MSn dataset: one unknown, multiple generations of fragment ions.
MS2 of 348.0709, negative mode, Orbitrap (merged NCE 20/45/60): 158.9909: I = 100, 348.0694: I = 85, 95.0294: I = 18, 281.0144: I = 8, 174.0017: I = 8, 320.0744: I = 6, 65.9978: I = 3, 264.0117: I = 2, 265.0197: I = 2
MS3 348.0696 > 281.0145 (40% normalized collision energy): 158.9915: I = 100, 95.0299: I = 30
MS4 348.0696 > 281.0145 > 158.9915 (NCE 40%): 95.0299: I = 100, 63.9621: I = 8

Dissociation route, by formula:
C17H15FNO4S- -(C2H8FO)-> C15H7NO3S-
The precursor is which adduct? [M-H]-
Elemental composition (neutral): C17H16FNO4S
Identify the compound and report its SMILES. O=S(=O)(Nc1ccc2c(c1)OC1(CCCC1)O2)c1ccc(F)cc1
